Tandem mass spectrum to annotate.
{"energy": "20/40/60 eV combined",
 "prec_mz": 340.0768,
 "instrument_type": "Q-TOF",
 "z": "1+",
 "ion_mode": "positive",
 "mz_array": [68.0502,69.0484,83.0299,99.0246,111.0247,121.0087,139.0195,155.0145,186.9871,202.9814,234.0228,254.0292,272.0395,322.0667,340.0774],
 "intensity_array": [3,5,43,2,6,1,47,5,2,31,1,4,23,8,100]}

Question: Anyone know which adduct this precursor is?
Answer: [M+H]+
Question: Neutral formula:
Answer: C14H14FN3O4S
Question: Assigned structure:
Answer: O=C(O)c1ccc(F)c(S(=O)(=O)N2CCC(n3cccn3)C2)c1
Question: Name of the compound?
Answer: 4-fluoro-3-{[3-(1H-pyrazol-1-yl)pyrrolidin-1-yl]sulfonyl}benzoic acid
